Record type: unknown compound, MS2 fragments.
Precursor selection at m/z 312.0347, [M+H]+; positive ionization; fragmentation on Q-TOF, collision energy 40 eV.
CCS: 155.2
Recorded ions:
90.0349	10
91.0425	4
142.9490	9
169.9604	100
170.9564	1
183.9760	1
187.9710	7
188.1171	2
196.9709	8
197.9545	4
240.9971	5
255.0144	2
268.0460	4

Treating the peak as [M+H]+ leaves a neutral of 312.0347 - 1.0073 = 311.0274 Da.
Allowing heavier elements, C12H14BrN3O2 fits at +1.6 ppm (RDBE 7).
Formulas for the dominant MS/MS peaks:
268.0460 C11H15BrN3+, loss of CO2
240.9971 C9H10BrN2O+, loss of C3H5NO
197.9545 C7H5BrNO+, loss of C5H10N2O
196.9709 C7H6BrN2+, loss of C5H9NO2
169.9604 C6H5BrN+, loss of C6H10N2O2
91.0425 C6H5N+, loss of C6H10BrN2O2
90.0349 C6H4N+, loss of C6H11BrN2O2
In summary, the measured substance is O=C(c1nc(C)ccc1Br)N1CCN(C)C(=O)C1, of composition C12H14BrN3O2.
